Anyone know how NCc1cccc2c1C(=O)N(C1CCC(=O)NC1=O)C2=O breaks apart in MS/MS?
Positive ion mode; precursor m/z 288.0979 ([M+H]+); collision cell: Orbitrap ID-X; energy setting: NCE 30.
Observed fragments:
160.0392 = 0.08 C9H6NO2+; 162.0549 = 0.03 C9H8NO2+
177.0658 = 0.26 C9H9N2O2+; 178.0498 = 0.29
271.0713 = 1.00 C14H11N2O4+; 288.0981 = 0.17 C14H14N3O4+
